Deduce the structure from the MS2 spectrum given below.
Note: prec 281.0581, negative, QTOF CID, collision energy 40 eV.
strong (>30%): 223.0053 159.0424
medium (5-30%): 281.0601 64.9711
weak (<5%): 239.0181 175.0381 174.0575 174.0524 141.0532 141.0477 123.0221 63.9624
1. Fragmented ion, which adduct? [M-H]-
2. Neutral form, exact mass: 282.0650
3. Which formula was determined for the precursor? C10H12F3N2O2S-
4. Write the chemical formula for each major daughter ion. 223.0053 C8H6F3O2S-; 159.0424 C8H6F3-; 123.0221 C2H7N2O2S-; 64.9711 HO2S-; 63.9624 O2S-
5. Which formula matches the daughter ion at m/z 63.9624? O2S-
6. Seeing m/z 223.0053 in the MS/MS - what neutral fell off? C2H6N2
7. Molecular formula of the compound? C10H13F3N2O2S
8. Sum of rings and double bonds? 4
9. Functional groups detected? primary amine; sulfonamide; benzene ring; trifluoromethyl
10. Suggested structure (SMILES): Cc1ccc(S(=O)(=O)NCCN)cc1C(F)(F)F
